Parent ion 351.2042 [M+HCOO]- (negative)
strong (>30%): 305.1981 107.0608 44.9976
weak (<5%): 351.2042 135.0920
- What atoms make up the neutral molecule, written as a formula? C16H26N4O2
- Which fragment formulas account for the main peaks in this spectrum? 305.1981 C16H25N4O2-; 107.0608 C6H7N2-
- Output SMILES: C(CCNC(=O)C1CCc2nc(C)[nH]c2C1)N1CCOCC1
- MS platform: Orbitrap ID-X
- CE: NCE 15/20/60 merged
